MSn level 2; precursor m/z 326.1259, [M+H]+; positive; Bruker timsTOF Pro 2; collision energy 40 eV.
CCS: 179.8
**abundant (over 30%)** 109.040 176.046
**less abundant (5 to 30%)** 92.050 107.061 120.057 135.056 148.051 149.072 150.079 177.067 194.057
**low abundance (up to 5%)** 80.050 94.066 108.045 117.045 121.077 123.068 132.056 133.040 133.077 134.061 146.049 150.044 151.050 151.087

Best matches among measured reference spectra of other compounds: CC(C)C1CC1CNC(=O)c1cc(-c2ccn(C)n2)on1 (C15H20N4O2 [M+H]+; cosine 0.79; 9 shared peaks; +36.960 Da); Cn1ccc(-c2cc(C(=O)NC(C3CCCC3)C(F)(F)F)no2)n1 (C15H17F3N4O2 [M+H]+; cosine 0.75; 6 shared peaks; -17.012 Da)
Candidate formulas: C16H15N5O3 (+3.5 ppm), C11H13F2N9O (-7.7 ppm), C13H17ClFN7 (-9.8 ppm); 43 CHNOPSFCl formulas within 10 ppm
Candidate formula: C16H15N5O3
Elemental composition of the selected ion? C16H16N5O3+
Major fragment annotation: 177.067 C9H9N2O2+; 176.046 C8H6N3O2+; 149.072 C8H9N2O+; 148.051 C7H6N3O+; 135.056 C7H7N2O+; 120.057 C6H6N3+; 109.040 C5H5N2O+; 92.050 C6H6N+
Title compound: 3-{7-methyl-1H,2H,3H-pyrido[2,3-b][1,4]oxazine-1-carbonyl}-5-(1-methyl-1H-pyrazol-3-yl)-1,2-oxazole
Molecular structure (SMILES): Cc1cnc2c(c1)N(C(=O)c1cc(-c3ccn(C)n3)on1)CCO2
